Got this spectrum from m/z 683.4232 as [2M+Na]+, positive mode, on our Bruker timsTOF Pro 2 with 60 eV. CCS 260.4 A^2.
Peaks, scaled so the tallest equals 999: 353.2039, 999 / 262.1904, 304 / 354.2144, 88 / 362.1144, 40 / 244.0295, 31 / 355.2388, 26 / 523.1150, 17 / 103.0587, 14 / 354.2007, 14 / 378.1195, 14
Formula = C17H26N6O
Fragments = 353.2039 C17H26N6NaO+, 262.1904 C15H24N3O+
Smiles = n1nccn1CC1CCN(CC2CCOC2c2ccnn2C)CC1
